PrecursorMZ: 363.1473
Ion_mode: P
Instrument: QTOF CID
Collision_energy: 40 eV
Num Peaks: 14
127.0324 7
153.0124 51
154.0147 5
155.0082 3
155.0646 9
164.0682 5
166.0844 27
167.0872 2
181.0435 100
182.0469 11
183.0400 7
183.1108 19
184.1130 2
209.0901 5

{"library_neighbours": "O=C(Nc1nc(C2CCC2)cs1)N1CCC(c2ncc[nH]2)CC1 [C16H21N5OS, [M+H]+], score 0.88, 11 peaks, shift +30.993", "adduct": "[M+H]+", "neutral_mass": "362.1388", "candidate_formulas": "C15H21F3N4OS (+3.3 ppm), C13H18N10OS (+4.0 ppm), C18H28Cl2O3 (-4.2 ppm), C13H23F4N2O3P (+4.9 ppm), C15H29Cl2FO4 (-7.4 ppm); 95 CHNOPSFCl formulas within 10 ppm", "formula": "C15H21F3N4OS", "precursor_ion": "C15H22F3N4OS+", "rdbe": "6", "name": "1-(4-cyclobutyl-1,3-thiazol-2-yl)-3-{[1-(2,2,2-trifluoroethyl)pyrrolidin-3-yl]methyl}urea", "smiles": "O=C(NCC1CCN(CC(F)(F)F)C1)Nc1nc(C2CCC2)cs1"}
